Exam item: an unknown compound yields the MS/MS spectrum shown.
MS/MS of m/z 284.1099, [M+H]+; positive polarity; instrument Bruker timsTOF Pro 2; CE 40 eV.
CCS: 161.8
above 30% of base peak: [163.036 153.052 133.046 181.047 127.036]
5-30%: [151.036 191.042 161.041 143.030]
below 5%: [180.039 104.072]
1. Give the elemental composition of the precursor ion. C14H16F2NO3+
2. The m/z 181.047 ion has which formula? C10H7F2O+
3. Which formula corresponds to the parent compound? C14H15F2NO3
4. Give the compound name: 2-{1-[2-(2,4-difluorophenyl)cyclopropyl]-N-methylformamido}propanoic acid
5. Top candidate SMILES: CC(C(=O)O)N(C)C(=O)C1CC1c1ccc(F)cc1F
